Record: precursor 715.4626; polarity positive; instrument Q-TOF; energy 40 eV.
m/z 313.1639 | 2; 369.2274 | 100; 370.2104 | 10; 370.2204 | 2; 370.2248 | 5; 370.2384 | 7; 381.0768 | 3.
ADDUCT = [2M+Na]+
FORMULA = C19H30N4O2
RDBE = 7
SMILES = CC(C)NC(=O)N1CCCC1C(=O)N(C)Cc1ccccc1N(C)C
